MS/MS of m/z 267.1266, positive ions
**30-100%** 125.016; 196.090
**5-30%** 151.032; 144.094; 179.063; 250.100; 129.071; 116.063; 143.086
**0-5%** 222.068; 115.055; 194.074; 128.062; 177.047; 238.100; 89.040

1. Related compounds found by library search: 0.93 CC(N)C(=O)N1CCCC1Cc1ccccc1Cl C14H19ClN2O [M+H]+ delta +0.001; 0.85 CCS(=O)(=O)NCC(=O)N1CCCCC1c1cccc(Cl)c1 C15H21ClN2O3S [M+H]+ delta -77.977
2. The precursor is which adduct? [M+H]+
3. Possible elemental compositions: C14H19ClN2O (+2.8 ppm), C12H23FOS2 (+7.1 ppm), C7H13F3N8 (-8.3 ppm), C9H16F6N2 (-9.2 ppm), C10H23N2O2PS (-9.3 ppm); 19 CHNOPSFCl formulas within 10 ppm
4. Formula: C14H19ClN2O
5. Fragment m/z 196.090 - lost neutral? C3H5NO
6. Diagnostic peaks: 125.016 = chlorobenzyl
7. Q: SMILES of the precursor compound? NCCC(=O)N1CCCC1Cc1ccccc1Cl
8. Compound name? 3-amino-1-{2-[(2-chlorophenyl)methyl]pyrrolidin-1-yl}propan-1-one
9. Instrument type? Bruker timsTOF Pro 2
10. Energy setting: 40 eV
11. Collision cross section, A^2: 232.2
